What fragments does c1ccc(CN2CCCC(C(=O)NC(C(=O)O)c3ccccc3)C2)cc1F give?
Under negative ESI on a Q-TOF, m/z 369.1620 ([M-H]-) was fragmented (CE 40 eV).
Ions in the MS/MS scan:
m/z 75.0229 (6) "C6H3-"
m/z 95.0294 (41) "C6H4F-"
m/z 104.0496 (7) "C7H6N-"
m/z 162.0919 (20) "C10H12NO-"
m/z 172.0760 (5) "C11H10NO-"
m/z 188.1082 (100) "C12H14NO-"
m/z 200.1081 (17) "C13H14NO-"
m/z 325.1710 (17) "C20H22FN2O-"
CCS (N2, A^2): 210.6
